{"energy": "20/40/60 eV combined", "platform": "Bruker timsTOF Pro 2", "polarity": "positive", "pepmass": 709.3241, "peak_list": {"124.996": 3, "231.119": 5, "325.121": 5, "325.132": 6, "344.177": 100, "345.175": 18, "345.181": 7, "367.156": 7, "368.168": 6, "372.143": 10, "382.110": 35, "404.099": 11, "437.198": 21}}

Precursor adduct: [2M+Na]+. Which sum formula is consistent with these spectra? C22H21N3O. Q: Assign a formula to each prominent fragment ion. 325.132 C20H18N2NaO+. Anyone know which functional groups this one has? amide, nitrile, benzene ring, indole. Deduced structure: CCn1cc(C(=O)N(Cc2ccc(C#N)cc2)C2CC2)c2ccccc21. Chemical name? N-[(4-cyanophenyl)methyl]-N-cyclopropyl-1-ethyl-1H-indole-3-carboxamide.
